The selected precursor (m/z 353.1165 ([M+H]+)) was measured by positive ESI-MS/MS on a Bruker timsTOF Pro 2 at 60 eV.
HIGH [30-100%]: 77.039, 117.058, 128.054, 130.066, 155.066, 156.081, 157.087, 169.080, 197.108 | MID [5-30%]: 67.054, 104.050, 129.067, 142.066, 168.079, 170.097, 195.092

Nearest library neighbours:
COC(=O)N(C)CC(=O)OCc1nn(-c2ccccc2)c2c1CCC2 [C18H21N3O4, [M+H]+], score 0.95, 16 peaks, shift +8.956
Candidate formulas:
C19H17ClN4O (+0.4 ppm), C18H17N4O2P (+0.9 ppm), C9H23ClF2N6S2 (+2.8 ppm), C18H18F2O5 (-8.5 ppm); 105 CHNOPSFCl formulas within 10 ppm
Predicted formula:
C19H17ClN4O
Q: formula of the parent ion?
C19H18ClN4O+
2D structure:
O=C(NCc1nn(-c2ccccc2)c2c1CCC2)c1cc(Cl)ccn1
